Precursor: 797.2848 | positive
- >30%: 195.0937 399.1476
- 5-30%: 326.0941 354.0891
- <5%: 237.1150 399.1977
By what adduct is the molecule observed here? [2M+H]+
Composition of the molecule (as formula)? C20H19FN4O4
Proposed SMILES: CN(C)C(=O)c1cc(NCc2noc(C3COc4ccccc4O3)n2)ccc1F
MS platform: Bruker timsTOF Pro 2
Which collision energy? 40 eV
Collision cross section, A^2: 258.6
